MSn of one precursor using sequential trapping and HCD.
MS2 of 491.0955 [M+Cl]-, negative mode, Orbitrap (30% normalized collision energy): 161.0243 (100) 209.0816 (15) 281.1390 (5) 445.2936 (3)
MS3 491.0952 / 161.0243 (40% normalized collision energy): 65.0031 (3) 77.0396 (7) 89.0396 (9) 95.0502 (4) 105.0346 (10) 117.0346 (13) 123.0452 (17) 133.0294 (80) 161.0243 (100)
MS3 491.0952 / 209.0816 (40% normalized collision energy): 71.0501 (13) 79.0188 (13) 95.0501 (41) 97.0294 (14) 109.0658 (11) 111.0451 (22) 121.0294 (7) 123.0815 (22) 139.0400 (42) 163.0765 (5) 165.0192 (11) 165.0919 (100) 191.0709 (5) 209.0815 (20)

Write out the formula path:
C20H24ClO12-, minus C11H19ClO9 gives C9H5O3-
C20H24ClO12-, minus C9H11ClO8 gives C11H13O4-
MolecularFormula: C20H24O12
Identify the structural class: Coumarin glycosides
SMILES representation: O=c1ccc2ccc(OC3OC(COC4OCC(O)C(O)C4O)C(O)C(O)C3O)cc2o1
